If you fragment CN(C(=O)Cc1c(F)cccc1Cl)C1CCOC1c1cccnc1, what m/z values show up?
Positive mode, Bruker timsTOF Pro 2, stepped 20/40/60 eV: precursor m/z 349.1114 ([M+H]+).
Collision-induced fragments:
80.050 54
130.066 74
131.050 106
143.007 149 C7H5ClF+
148.077 798
161.108 57
179.119 106
349.112 999 C18H19ClFN2O2+
